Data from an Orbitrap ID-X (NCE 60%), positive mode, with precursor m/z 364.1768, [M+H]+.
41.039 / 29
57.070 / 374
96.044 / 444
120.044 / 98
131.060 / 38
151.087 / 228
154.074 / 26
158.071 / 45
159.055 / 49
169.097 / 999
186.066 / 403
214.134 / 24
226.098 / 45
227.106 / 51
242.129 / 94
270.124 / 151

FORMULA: C20H21N5O2
GROUPS: amide, benzene ring, pyridine, pyrazole
SMILES: CC(C)(C)c1cc(C(=O)Nc2cccc(C(=O)Nc3ccncc3)c2)n[nH]1
